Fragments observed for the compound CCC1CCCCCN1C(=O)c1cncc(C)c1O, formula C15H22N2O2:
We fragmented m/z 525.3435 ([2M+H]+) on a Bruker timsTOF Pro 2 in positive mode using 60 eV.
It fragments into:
263.176 999 C15H23N2O2+
136.040 717 C7H6NO2+
135.054 210 C7H7N2O+
128.144 815 C8H18N+
CCS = 228.1
